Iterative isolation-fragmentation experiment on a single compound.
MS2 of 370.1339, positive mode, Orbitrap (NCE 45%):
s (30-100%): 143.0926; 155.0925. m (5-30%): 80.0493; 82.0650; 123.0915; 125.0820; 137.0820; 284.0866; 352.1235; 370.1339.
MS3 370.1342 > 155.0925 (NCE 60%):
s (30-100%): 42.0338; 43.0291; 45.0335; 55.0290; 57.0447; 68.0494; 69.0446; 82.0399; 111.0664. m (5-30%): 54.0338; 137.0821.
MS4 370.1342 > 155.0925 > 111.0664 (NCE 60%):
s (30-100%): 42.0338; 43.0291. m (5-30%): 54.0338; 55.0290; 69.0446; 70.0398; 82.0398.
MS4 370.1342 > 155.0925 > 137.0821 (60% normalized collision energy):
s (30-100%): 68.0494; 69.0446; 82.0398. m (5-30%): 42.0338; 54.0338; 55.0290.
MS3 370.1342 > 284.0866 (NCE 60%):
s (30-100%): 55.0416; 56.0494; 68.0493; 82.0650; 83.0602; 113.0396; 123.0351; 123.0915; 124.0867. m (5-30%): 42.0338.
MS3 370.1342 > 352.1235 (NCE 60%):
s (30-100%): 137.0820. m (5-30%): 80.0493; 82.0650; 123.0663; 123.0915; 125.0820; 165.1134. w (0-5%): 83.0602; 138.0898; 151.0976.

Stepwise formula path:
C15H21FN5O3S+ -(C9H10FNO2S)-> C6H11N4O+ -(C2H4O)-> C4H7N4+
C15H21FN5O3S+ -(C9H10FNO2S)-> C6H11N4O+ -(H2O)-> C6H9N4+
C15H21FN5O3S+ -(H2O)-> C15H19FN5O2S+
1. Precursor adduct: [M+H]+
2. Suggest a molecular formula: C15H20FN5O3S
3. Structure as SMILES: CC(O)c1nnc(N2CCN(S(=O)(=O)c3ccc(F)cc3)CC2)n1C
